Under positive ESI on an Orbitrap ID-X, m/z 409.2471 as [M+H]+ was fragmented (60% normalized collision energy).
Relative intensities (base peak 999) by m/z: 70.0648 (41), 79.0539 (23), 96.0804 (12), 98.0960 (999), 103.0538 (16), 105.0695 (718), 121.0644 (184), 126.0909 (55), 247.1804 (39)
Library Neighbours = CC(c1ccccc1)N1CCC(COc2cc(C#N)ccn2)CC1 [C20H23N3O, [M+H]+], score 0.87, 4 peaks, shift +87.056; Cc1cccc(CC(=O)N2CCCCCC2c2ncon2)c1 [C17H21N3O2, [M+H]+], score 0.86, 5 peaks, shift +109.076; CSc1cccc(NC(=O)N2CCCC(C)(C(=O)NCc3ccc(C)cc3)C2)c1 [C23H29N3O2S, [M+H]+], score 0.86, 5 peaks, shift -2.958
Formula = C25H32N2O3
Fragments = 247.1804 C15H23N2O+; 126.0909 C7H12NO+; 121.0644 C8H9O+; 105.0695 C8H9+; 98.0960 C6H12N+; 70.0648 C4H8N+
Smiles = COc1ccc(CCC(=O)N2CCCC(C)(C(=O)NCc3ccccc3C)C2)cc1
Name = 1-[3-(4-METHOXYPHENYL)PROPANOYL]-3-METHYL-N-[(2-METHYLPHENYL)METHYL]PIPERIDINE-3-CARBOXAMIDE
